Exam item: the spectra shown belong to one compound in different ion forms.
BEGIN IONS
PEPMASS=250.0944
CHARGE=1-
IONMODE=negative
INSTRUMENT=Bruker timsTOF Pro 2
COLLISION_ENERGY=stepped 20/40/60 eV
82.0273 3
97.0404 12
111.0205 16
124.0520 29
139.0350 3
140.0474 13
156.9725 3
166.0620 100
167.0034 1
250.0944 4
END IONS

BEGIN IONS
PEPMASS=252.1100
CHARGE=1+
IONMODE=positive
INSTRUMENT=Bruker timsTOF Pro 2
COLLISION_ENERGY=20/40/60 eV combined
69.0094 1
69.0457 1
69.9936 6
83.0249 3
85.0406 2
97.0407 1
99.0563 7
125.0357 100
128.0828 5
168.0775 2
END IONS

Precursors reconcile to 251.1017 from 250.0944 as [M-H]-, 251.1027 from 252.1100 as [M+H]+.
Based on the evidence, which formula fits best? C10H13N5O3
For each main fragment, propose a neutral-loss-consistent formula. from the [M-H]- precursor, 166.0620 C7H8N3O2-, 140.0474 C5H6N3O2-, 124.0520 C5H6N3O-, 111.0205 C4H3N2O2-, 97.0404 C4H5N2O-
Molecular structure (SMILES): Cc1noc(C(C)NC(=O)Nc2cc(C)on2)n1
Compound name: 1-[1-(3-methyl-1,2,4-oxadiazol-5-yl)ethyl]-3-(5-methyl-1,2-oxazol-3-yl)urea
